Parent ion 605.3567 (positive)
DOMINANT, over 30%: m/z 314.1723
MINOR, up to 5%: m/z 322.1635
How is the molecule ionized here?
[2M+Na]+
Elemental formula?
C17H25NO3
Annotate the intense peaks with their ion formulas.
314.1723 C17H25NNaO3+
Instrument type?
Bruker timsTOF Pro 2
Which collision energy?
stepped 20/40/60 eV
CCS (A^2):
257.0
